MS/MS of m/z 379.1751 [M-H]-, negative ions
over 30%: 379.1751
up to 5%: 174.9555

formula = C19H23F3N4O
precursor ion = C19H22F3N4O-
instrument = Orbitrap ID-X
collision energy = NCE 20
